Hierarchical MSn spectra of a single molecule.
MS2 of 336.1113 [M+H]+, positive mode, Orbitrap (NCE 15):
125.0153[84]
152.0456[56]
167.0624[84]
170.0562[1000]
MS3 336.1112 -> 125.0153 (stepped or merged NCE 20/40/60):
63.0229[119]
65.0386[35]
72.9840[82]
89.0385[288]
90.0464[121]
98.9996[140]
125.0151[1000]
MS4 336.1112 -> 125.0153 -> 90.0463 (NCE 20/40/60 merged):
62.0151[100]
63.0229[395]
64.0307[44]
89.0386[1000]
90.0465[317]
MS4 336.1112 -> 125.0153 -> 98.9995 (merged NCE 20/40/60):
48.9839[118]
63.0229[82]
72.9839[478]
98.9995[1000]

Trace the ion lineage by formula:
C16H19ClN3O3+ -(C9H13N3O3)-> C7H6Cl+ -(Cl)-> C7H6+
C16H19ClN3O3+ -(C9H13N3O3)-> C7H6Cl+ -(C2H2)-> C5H4Cl+
Which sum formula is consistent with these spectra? C16H18ClN3O3. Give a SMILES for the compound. c1cccc(Cl)c1CC(C)(C)NC(=O)Cn1ccc(C(=O)O)n1.
